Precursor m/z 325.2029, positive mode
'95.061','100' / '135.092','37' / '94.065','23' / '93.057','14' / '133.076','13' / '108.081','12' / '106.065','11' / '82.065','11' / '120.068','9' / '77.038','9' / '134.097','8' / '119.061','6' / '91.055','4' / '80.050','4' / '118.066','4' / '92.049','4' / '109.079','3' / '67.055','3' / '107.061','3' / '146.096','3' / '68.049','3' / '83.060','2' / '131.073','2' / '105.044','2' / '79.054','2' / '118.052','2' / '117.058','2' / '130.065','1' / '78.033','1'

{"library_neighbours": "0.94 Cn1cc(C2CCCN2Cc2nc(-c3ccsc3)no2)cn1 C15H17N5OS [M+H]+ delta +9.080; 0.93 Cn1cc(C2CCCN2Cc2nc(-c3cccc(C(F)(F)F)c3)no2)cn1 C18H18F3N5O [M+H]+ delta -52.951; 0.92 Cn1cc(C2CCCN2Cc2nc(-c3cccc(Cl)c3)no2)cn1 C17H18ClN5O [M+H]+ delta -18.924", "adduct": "[M+H]+", "neutral_mass": "324.1950", "formula": "C19H24N4O", "rdbe": "10", "groups": "amide; tertiary amine; benzene ring; pyrrolidine; pyrazole", "smiles": "CC1Cc2ccccc2N1C(=O)CN1CCCC1c1cnn(C)c1", "instrument": "Bruker timsTOF Pro 2", "collision_energy": "60 eV", "ccs": "178.8"}
